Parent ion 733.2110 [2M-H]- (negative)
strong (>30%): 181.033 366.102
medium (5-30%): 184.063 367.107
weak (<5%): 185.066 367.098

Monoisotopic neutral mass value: 367.1090
Which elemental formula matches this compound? C17H21NO6S
Can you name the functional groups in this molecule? carboxylic acid; amide; sulfone; benzene ring; morpholine
2D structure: C1COC(C(=O)O)CN1C(=O)CCS(=O)(=O)c1ccc2c(c1)CCC2
Instrument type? Bruker timsTOF Pro 2
CE: 40 eV
CCS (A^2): 247.6
